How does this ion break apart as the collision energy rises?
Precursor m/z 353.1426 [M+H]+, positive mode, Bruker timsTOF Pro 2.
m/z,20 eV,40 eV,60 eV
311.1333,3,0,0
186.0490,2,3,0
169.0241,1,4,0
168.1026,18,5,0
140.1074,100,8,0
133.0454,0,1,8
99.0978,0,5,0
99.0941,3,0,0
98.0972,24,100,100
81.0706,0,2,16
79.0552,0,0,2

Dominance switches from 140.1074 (C8H14NO+) to 98.0972 (C6H12N+) across the collision energy range.
Formula	C18H22ClFN2O2
Smiles	CC(=O)NC(CC1CCC1)C(=O)NC1CC1c1ccc(Cl)c(F)c1
